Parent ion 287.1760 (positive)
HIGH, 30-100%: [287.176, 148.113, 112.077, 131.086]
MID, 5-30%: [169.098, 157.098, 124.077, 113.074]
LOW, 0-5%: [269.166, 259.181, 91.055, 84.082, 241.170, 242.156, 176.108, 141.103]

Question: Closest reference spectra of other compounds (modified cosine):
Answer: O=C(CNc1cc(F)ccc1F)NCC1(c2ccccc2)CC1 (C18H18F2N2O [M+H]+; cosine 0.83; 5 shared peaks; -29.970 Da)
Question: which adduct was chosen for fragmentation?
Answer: [M+H]+
Question: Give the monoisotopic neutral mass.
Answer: 286.1681
Question: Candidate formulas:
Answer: C8H24FN6O2P (+1.7 ppm), C17H22N2O2 (+2.1 ppm), C12H23ClN6 (+5.1 ppm), C14H26N2O2S (-9.7 ppm); 16 CHNOPSFCl formulas within 10 ppm
Question: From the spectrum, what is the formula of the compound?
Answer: C17H22N2O2
Question: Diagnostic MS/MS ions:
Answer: 91.055 = benzyl/tropylium
Question: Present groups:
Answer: amide; lactam; benzene ring
Question: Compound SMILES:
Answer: O=C1CCCCC(C(=O)N2CCC2Cc2ccccc2)N1
Question: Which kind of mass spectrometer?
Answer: Bruker timsTOF Pro 2
Question: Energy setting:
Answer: 20 eV
Question: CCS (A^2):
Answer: 167.3
